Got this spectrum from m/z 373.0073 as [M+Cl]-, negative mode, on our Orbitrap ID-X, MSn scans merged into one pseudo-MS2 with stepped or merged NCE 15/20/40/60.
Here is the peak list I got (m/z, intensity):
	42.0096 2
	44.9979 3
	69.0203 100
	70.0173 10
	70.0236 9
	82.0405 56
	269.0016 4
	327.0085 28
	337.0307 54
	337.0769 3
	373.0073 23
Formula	C13H15BrN4O2
Fragments	337.0307 C13H14BrN4O2-; 82.0405 C3H4N3-
Smiles	COc1cc(Br)cc(C(=O)NCCn2cnnc2C)c1
